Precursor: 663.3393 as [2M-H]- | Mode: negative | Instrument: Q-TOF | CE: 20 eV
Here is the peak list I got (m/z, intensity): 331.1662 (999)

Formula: C18H24N2O4
Precursor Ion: C36H47N4O8-
Fragments: 331.1662 C18H23N2O4-
